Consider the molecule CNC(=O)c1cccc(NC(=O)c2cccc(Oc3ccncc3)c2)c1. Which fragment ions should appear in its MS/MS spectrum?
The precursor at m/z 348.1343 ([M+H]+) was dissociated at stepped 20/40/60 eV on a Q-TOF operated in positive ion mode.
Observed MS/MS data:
- large (above 30% of base peak): 348.1363
- medium (5-30%): 317.0932 171.0685 170.0610 198.0562 289.0982 274.0745
- small (below 5%): 142.0661 115.0555 261.1035 287.0824 271.0875 273.0675
CCS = 182.3
